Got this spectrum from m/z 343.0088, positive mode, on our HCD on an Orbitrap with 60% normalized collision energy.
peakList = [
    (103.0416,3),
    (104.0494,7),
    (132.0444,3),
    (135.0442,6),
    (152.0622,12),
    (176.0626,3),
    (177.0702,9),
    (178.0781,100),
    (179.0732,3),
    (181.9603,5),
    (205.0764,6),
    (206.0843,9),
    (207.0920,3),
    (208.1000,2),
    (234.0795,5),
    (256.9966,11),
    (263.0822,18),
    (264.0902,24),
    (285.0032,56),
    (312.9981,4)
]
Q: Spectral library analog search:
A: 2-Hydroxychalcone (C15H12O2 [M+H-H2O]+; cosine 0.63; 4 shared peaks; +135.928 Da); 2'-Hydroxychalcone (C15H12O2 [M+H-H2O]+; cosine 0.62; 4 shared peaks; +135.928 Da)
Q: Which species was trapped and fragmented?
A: [M+H]+
Q: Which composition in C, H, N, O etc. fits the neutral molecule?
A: C16H11BrN2O2
Q: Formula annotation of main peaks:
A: 285.0032 C14H10BrN2+; 264.0902 C16H12N2O2+; 263.0822 C16H11N2O2+; 206.0843 C14H10N2+; 205.0764 C14H9N2+
Q: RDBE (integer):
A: 12
Q: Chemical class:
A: Pyrazoles
Q: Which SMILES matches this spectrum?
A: Brc1cccc(-c2cc(-c3ccc4c(c3)OCO4)[nH]n2)c1
